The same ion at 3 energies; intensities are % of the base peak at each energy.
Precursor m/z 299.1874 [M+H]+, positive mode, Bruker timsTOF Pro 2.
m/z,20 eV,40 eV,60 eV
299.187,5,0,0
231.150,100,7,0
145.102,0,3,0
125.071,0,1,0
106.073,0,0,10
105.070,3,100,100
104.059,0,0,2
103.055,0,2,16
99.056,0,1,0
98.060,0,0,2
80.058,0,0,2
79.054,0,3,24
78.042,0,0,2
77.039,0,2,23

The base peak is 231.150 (C14H19N2O+) when the collision energy is low and 105.070 (C8H9+) when it is high.
1. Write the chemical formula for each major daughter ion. 231.150 C14H19N2O+, 105.070 C8H9+, 103.055 C8H7+, 79.054 C6H7+, 77.039 C6H5+
2. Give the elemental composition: C17H22N4O
3. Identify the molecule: 1-cyclopropyl-3-[2-(1H-imidazol-1-yl)ethyl]-1-[(3-methylphenyl)methyl]urea
4. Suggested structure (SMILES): Cc1cccc(CN(C(=O)NCCn2ccnc2)C2CC2)c1
